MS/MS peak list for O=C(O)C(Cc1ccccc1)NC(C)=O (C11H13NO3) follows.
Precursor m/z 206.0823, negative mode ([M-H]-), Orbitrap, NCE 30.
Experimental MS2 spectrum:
Peak m/z:
164.0715,58.0294,91.0550,147.0450,70.0294,41.9981,72.0087,206.0821
rel_int:
100,69,54,54,17,9,9,4
label:
C9H10NO2-,C2H4NO-,C7H7-,C9H7O2-,C3H4NO-,CNO-,C2H2NO2-,C11H12NO3-
